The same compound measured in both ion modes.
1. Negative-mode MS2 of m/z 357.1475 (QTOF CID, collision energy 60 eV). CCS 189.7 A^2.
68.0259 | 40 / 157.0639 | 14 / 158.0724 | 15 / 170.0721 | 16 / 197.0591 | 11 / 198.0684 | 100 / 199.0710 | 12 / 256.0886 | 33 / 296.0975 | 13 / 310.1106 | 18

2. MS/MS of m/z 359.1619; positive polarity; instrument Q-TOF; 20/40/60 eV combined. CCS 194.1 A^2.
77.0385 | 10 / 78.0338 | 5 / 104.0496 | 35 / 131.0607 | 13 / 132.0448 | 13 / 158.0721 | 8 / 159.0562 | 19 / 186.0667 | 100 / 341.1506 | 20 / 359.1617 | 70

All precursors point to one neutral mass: 358.1548 from 357.1475 as [M-H]-; 358.1546 from 359.1619 as [M+H]+.
Formula: C20H18N6O
Fragments: from the [M+H]+ precursor, 341.1506 C20H17N6+; 186.0667 C10H8N3O+; 132.0448 C8H6NO+; 104.0496 C7H6N+; 77.0385 C6H5+
Smiles: c1(-c2nc(C)c[nH]2)ccccc1NC(=O)c1ccc(-n2cncn2)c(C)c1
Name: 3-methyl-N-[2-(4-methyl-1H-imidazol-2-yl)phenyl]-4-(1H-1,2,4-triazol-1-yl)benzamide
